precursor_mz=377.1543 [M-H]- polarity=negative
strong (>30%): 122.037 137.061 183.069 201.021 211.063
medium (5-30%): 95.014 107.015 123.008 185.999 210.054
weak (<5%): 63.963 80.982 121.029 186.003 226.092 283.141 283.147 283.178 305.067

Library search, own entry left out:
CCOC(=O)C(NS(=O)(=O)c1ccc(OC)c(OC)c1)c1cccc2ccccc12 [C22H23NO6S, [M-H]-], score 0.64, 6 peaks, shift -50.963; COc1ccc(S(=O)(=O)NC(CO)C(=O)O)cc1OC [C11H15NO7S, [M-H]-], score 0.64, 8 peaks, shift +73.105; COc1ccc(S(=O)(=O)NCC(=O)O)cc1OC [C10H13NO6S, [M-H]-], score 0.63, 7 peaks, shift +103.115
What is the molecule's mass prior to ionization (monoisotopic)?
378.1613
Which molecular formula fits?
C19H26N2O4S
Moieties:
methoxy, tertiary amine, aniline nitrogen, sulfonamide, benzene ring
Translate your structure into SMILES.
CCN(CC)Cc1ccc(NS(=O)(=O)c2ccc(OC)c(OC)c2)cc1
Instrument:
Bruker timsTOF Pro 2
Which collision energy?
60 eV
CCS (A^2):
197.2
